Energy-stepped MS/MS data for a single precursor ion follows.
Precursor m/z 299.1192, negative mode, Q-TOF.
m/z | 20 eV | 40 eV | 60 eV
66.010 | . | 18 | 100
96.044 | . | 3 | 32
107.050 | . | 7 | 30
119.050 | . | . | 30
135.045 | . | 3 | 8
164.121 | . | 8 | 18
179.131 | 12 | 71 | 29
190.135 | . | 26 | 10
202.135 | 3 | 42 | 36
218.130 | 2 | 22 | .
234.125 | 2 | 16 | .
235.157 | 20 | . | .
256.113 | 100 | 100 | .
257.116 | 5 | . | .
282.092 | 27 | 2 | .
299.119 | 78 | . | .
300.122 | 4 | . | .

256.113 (C11H18N3O2S-) dominates at low energy and 66.010 (C2N3-) at high energy.
Adduct	[M-H]-
Formula	C12H20N4O3S
Smiles	C1CCC(CCc2n[nH]c(S(=O)(=O)C(C)C(N)=O)n2)C1
